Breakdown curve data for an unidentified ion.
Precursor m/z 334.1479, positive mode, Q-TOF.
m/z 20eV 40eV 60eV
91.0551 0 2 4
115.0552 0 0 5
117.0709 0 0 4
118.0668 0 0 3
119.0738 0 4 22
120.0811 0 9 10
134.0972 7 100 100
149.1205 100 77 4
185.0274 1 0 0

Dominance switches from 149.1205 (C10H15N+) to 134.0972 (C9H12N+) across the collision energy range.
{"adduct": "[M+H]+", "fragments": "149.1205 C10H15N+, 134.0972 C9H12N+, 120.0811 C8H10N+, 119.0738 C8H9N+", "formula": "C18H23NO3S", "smiles": "CCc1cccc(CC)c1NS(=O)(=O)c1cc(C)ccc1OC"}
